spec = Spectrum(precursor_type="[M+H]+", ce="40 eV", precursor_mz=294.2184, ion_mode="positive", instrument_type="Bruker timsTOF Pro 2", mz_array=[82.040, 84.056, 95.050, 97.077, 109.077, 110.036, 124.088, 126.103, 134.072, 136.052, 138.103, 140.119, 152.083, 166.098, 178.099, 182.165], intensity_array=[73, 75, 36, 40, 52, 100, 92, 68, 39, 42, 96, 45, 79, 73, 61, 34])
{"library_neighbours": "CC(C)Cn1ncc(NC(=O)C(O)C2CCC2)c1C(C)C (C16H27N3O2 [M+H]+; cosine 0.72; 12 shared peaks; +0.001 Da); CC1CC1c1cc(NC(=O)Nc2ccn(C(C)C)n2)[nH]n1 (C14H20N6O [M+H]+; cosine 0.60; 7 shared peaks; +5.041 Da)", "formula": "C16H27N3O2", "precursor_ion": "C16H28N3O2+", "fragments": "166.098 C8H12N3O+, 152.083 C7H10N3O+, 138.103 C7H12N3+, 126.103 C6H12N3+, 124.088 C6H10N3+", "smiles": "CC(C)c1c(NC(=O)CCC2CCO2)cnn1CC(C)C"}
